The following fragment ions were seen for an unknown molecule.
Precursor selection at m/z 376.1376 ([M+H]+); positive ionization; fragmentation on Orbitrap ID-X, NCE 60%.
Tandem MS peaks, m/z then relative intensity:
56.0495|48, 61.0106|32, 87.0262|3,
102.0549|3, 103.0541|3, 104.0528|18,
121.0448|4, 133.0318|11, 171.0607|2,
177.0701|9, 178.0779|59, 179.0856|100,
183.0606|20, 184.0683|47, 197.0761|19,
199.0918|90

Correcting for [M+H]+, the parent compound comes out at 376.1376 - 1.0073 = 375.1303 Da.
How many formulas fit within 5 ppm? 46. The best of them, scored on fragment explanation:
C20H22FNO3S -0.3 ppm, 100%
C16H21N7S2 +0.9 ppm, 96%
C13H22FN7OS2 -2.1 ppm, 95%
C14H23FN5O2PS +2.4 ppm, 92%
C13H19F2N7O2S +3.8 ppm, 96%
The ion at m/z 133.0318 discriminates the candidates: C20H22FNO3S gives C5H9O2S+, while C16H21N7S2 offers no subformula.
Scoring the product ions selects C20H22FNO3S (mass error -0.3 ppm, RDBE 10).
Peak-by-peak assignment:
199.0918 C14H12F+, loss of C6H11NO3S
184.0683 C13H9F+, loss of C7H14NO3S
183.0606 C13H8F+, loss of C7H15NO3S
179.0856 C14H11+, loss of C6H12FNO3S
178.0779 C14H10+, loss of C6H13FNO3S
61.0106 C2H5S+, loss of C18H18FNO3
56.0495 C3H6N+, loss of C17H17FO3S
Name: Flurbiprofen L-methionine; Formula: C20H22FNO3S; SMILES: CSCCC(NC(=O)C(C)c1ccc(-c2ccccc2)c(F)c1)C(=O)O
